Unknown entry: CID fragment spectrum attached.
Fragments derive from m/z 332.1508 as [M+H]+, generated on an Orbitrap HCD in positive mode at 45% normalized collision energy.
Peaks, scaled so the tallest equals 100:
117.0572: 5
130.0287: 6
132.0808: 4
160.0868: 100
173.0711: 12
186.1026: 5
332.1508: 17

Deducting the [M+H]+ adduct from the precursor gives 332.1508 - 1.0073 = 331.1435 Da.
24 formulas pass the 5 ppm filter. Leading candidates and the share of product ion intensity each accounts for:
C11H19ClFN9 -0.2 ppm, 96%
C19H17N5O +0.6 ppm, 100%
C16H18FN5O2 -2.8 ppm, 100%
C17H22N3O2P -4.3 ppm, 100%
C18H22ClN3O -4.9 ppm, 100%
Tied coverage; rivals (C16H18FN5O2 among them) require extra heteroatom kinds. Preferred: C19H17N5O, +0.6 ppm, RDBE 14.
Product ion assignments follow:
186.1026 C11H12N3+, loss of C8H6N2O
173.0711 C10H9N2O+, loss of C9H9N3
160.0868 C9H10N3+, loss of C10H8N2O
132.0808 C9H10N+, loss of C10H8N4O
130.0287 C8H4NO+, loss of C11H14N4
117.0572 C8H7N+, loss of C11H11N4O
Result: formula C19H17N5O, SMILES c1cnccc1-c1cc(C)n(CCNC(=O)c2cccc(C#N)c2)n1
